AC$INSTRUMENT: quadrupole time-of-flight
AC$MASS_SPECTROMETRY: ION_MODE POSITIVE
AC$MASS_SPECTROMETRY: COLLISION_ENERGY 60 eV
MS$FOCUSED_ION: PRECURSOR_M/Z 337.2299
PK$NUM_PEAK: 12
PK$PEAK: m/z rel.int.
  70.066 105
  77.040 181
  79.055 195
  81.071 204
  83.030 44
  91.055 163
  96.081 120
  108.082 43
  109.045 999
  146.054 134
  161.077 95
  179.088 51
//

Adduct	[M+H]+
Formula	C19H29FN2O2
Smiles	CC(CC(=O)NC1(CCO)CCN(C)CC1)Cc1cccc(F)c1
